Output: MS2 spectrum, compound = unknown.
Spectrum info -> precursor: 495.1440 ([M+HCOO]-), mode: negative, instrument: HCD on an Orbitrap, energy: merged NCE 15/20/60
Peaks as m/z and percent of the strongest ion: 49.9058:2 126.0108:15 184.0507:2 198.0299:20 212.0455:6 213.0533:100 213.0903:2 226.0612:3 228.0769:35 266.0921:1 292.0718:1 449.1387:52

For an [M+HCOO]- ion, the uncharged species has mass 495.1440 - 44.9982 = 450.1458 Da.
Elemental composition C24H23ClN4O3 (-0.2 ppm, RDBE 15), picked from 138 formulas within 5 ppm.
Here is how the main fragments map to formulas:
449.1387 C24H22ClN4O3-, loss of formic acid from the adduct (CH2O2)
228.0769 C12H10N3O2-, loss of C13H14ClNO3
212.0455 C11H6N3O2-, loss of C14H18ClNO3
What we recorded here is N-(3-CHLOROPHENYL)-1-(3-CYANO-6,7-DIMETHOXYQUINOLIN-4-YL)PIPERIDINE-4-CARBOXAMIDE, with formula C24H23ClN4O3 and SMILES COc1cc2c(N3CCC(C(=O)Nc4cccc(Cl)c4)CC3)c(C#N)cnc2cc1OC.
